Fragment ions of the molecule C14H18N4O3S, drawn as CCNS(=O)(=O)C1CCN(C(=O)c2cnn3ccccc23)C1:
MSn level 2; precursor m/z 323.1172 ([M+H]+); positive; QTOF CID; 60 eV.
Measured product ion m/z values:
* 145.0398	100
* 117.0449	42
* 90.0342	34
* 78.0344	3
CCS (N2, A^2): 241.2
